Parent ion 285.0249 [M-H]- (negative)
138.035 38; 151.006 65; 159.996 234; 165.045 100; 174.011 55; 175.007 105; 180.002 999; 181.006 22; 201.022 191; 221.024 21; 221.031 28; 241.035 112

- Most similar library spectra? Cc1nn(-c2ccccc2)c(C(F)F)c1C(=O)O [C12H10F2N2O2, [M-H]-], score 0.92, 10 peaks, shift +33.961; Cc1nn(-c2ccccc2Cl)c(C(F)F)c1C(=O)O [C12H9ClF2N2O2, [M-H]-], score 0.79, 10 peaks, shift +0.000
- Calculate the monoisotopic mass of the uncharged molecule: 286.0321
- What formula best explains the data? C12H9ClF2N2O2
- Major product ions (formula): 241.035 C11H8ClF2N2-, 201.022 C11H6ClN2-, 175.007 C9H4ClN2-, 174.011 C10H5ClN-
- Structure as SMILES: Cc1nn(-c2cccc(Cl)c2)c(C(F)F)c1C(=O)O
- Instrument: Bruker timsTOF Pro 2
- Energy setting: 40 eV
- Collision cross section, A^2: 161.4
